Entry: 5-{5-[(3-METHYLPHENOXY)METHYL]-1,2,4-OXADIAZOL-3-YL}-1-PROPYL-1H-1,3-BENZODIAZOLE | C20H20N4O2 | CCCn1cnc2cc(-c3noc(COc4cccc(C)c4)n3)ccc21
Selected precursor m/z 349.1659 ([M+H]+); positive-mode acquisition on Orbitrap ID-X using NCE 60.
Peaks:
144.0551 ... 49
160.0500 ... 3
186.1022 ... 100
200.0689 ... 12 (C10H8N4O+)
202.0971 ... 11
242.1160 ... 32
